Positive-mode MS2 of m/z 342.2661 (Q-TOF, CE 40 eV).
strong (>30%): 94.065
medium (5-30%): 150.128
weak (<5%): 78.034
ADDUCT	[M+H]+
FORMULA	C20H31N5
FRAGMENTS	150.128 C10H16N+, 94.065 C6H8N+
GROUPS	tertiary amine, piperidine
SMILES	CC(C)CCn1cccc1CN1CCCC(c2nnc3n2CCC3)C1
NAME	1-{[1-(3-methylbutyl)-1H-pyrrol-2-yl]methyl}-3-{5H,6H,7H-pyrrolo[2,1-c][1,2,4]triazol-3-yl}piperidine
